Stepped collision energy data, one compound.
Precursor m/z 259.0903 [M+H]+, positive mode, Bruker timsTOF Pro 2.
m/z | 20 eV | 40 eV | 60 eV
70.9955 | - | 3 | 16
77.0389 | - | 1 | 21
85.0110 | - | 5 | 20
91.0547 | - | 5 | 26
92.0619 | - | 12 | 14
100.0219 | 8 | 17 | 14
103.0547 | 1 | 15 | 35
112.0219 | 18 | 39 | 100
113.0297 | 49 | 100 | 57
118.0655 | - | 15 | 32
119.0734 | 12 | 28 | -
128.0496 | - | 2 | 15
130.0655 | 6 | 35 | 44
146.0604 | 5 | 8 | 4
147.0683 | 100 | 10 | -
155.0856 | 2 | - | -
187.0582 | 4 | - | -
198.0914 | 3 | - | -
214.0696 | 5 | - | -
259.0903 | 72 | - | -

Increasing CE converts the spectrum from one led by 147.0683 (C9H9NO+) to one led by 112.0219 (C5H6NS+).
{"formula": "C14H14N2OS", "smiles": "Cc1ncsc1CNC(=O)C1Cc2ccccc21"}
